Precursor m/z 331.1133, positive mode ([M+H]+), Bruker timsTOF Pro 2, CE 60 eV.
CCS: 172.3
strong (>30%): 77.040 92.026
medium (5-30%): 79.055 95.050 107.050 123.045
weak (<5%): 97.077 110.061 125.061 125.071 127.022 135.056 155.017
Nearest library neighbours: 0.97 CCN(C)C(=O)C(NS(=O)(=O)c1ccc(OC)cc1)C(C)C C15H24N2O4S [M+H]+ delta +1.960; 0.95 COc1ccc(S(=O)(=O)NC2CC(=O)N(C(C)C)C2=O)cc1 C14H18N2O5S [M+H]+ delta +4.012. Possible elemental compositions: C11H20F2N2O5S (-0.2 ppm), C17H18F4S (-1.5 ppm), C19H16F2O3 (-2.2 ppm), C10H18F3N4O3P (-2.5 ppm), C14H19FN2O4S (+3.2 ppm); 77 CHNOPSFCl formulas within 10 ppm. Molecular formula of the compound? C14H19FN2O4S. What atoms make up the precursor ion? C14H20FN2O4S+. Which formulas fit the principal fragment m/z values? 77.040 C3H6FO+. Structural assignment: c1(OC)ccc(S(=O)(=O)N2CC(NC(=O)C(C)(C)F)C2)cc1.
